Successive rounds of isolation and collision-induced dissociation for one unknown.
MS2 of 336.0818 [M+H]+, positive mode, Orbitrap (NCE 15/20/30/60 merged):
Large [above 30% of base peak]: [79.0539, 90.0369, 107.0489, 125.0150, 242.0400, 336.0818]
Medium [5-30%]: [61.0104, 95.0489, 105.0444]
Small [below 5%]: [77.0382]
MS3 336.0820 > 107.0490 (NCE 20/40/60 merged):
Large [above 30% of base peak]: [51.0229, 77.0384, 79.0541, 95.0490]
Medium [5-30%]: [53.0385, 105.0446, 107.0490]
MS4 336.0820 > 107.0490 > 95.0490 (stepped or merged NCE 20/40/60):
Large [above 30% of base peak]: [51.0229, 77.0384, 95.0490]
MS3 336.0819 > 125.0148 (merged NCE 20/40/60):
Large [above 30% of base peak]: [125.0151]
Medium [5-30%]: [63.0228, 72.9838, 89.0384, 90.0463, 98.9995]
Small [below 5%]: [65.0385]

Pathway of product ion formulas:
C17H19ClNO2S+ -(C10H12ClNOS)-> C7H7O+ -(C)-> C6H7O+
C17H19ClNO2S+ -(C10H13NO2S)-> C7H6Cl+
{"formula": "C17H18ClNO2S", "smiles": "O=C(Cc1ccccc1Cl)N1CCSC(c2ccco2)CC1"}
